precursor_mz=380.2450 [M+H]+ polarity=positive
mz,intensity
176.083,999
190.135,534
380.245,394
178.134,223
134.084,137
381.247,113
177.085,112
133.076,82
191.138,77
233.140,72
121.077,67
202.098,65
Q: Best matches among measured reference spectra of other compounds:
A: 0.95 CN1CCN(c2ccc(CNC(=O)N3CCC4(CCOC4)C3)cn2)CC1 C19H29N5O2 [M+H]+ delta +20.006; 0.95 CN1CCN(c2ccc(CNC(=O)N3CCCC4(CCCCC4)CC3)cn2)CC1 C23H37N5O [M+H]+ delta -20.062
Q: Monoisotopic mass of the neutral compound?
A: 379.2372
Q: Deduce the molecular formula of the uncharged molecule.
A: C22H29N5O
Q: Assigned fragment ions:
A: 190.135 C11H16N3+; 178.134 C10H16N3+; 176.083 C9H10N3O+
Q: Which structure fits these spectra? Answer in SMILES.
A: C1CN(c2ccc(CNC(=O)N3CCc4cc(C)ccc4C3)cn2)CCN1C
Q: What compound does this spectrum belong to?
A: 6-methyl-N-{[6-(4-methylpiperazin-1-yl)pyridin-3-yl]methyl}-1,2,3,4-tetrahydroisoquinoline-2-carboxamide
Q: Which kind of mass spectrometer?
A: Bruker timsTOF Pro 2
Q: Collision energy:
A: 20/40/60 eV combined
Q: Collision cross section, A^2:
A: 202.7
